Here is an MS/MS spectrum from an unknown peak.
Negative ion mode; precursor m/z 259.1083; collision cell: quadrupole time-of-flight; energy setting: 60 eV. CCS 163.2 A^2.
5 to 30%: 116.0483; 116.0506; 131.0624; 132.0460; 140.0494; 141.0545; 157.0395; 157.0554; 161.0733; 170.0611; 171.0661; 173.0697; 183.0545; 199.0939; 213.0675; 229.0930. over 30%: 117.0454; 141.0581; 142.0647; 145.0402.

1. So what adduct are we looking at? [M-H]-
2. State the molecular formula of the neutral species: C14H16N2O3
3. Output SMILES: CC1(C(=O)Nc2cccc3c2CN(C)C3=O)COC1
